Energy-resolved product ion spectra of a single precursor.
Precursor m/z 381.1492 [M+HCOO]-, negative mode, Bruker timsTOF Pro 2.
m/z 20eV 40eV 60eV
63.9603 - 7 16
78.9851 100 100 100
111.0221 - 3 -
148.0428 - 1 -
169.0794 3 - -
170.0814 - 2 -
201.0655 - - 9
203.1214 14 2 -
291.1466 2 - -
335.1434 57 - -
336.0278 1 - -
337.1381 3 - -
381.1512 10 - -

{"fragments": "335.1434 C17H23N2O3S-, 78.9851 CH3O2S-", "formula": "C17H24N2O3S", "smiles": "C1(S(C)(=O)=O)CCN(C(=O)NCC2CC(c3ccccc3)C2)C1"}
